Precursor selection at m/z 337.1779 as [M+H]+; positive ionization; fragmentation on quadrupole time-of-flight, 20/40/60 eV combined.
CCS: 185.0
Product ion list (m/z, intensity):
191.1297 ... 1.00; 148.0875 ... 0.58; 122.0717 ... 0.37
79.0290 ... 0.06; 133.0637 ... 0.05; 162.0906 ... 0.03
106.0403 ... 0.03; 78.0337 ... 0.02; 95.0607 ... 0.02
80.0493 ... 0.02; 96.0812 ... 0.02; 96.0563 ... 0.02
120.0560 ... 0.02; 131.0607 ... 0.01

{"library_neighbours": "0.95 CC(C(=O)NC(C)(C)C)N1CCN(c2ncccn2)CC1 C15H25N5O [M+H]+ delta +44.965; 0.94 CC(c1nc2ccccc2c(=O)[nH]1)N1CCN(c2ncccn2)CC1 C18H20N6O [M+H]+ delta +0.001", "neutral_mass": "336.1699", "formula": "C18H20N6O", "precursor_ion": "C18H21N6O+", "name": "2-{4-[1-(3-phenyl-1,2,4-oxadiazol-5-yl)ethyl]piperazin-1-yl}pyrimidine", "smiles": "CC(c1nc(-c2ccccc2)no1)N1CCN(c2ncccn2)CC1"}
